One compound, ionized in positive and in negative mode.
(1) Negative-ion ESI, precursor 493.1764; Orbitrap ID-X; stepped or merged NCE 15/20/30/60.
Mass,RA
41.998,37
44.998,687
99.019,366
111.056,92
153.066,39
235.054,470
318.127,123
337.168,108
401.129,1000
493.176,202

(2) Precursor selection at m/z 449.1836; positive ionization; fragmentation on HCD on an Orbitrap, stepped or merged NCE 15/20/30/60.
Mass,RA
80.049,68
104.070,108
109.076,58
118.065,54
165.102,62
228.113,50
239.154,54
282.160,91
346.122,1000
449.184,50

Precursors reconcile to 448.1782 from 493.1764 as [M+HCOO]-; 448.1763 from 449.1836 as [M+H]+.
- What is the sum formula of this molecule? C21H28N4O5S
- Major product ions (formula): from the [M+H]+ precursor, 346.122 C17H20N3O3S+, 282.160 C17H20N3O+, 165.102 C9H13N2O+, 104.070 C4H10NO2+, 80.049 C5H6N+
- Compound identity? ETHYL N-({1-[4-METHYL-5-(4-METHYLPHENYL)-1,1-DIOXIDO-3-ISOTHIAZOLYL]-4-PIPERIDINYL}CARBAMOYL)GLYCINATE
- Output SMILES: CCOC(=O)CNC(=O)NC1CCN(C2=NS(=O)(=O)C(c3ccc(C)cc3)=C2C)CC1
